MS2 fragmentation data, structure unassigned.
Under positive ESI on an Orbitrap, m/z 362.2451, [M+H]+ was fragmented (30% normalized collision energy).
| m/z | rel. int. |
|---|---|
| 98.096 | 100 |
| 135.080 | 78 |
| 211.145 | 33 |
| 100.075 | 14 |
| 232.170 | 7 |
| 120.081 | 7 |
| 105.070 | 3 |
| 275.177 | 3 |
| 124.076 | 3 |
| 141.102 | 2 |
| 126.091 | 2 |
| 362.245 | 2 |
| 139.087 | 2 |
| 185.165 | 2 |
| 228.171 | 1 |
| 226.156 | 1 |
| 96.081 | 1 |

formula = C20H31N3O3
smiles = C1CC(CN2CCOCC2)CCN1C(=O)NCc1ccc(COC)cc1
name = N-{[4-(methoxymethyl)phenyl]methyl}-4-[(morpholin-4-yl)methyl]piperidine-1-carboxamide
